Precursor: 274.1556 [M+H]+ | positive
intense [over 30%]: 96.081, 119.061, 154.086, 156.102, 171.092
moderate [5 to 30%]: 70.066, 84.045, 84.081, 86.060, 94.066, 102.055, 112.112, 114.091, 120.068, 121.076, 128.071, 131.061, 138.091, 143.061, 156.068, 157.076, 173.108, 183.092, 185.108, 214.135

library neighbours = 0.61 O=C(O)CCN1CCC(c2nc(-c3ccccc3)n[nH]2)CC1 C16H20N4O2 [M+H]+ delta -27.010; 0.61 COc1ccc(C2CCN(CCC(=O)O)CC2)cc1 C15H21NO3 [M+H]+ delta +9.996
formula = C15H19N3O2
fragments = 171.092 C11H11N2+, 156.102 C8H14NO2+, 96.081 C6H10N+
groups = carboxylic acid; tertiary amine; pyridine; piperidine
smiles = O=C(O)CCN1CCC(c2c[nH]c3ncccc23)CC1
instrument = Bruker timsTOF Pro 2
collision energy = 40 eV
ccs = 168.1
